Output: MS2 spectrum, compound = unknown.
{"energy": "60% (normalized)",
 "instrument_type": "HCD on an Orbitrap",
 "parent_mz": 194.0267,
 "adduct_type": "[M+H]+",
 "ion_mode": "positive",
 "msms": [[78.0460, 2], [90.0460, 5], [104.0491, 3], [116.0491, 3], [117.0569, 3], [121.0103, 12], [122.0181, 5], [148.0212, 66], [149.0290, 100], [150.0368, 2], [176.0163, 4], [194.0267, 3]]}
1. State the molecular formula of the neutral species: C9H7NO2S
2. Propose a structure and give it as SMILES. O=C(O)Cc1ccc2ncsc2c1
